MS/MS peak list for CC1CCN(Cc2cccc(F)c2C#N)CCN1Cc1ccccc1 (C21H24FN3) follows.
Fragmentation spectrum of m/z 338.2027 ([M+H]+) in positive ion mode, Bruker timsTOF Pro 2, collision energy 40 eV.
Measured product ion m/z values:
mass = 91.0545, rel_int = 100, annotation = C7H7+ / mass = 96.0811, rel_int = 3, annotation = C6H10N+ / mass = 112.0998, rel_int = 7, annotation = C6H12N2+ / mass = 131.0496, rel_int = 6 / mass = 134.0403, rel_int = 10, annotation = C8H5FN+ / mass = 134.0970, rel_int = 6, annotation = C9H12N+ / mass = 146.0969, rel_int = 5, annotation = C10H12N+ / mass = 175.0673, rel_int = 3, annotation = C10H8FN2+
mass = 177.0829, rel_int = 8, annotation = C10H10FN2+ / mass = 191.0985, rel_int = 14, annotation = C11H12FN2+
